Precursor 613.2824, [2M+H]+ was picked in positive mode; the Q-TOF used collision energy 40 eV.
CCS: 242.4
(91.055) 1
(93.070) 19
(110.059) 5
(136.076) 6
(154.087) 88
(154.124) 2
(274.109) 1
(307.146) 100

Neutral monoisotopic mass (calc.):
306.1380
Which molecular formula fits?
C16H19FN2O3
What's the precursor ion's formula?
C32H39F2N4O6+
Sum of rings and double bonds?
8
Please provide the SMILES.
Cc1cccc(NC(=O)C(=O)N2C3CCC2CC(O)C3)c1F
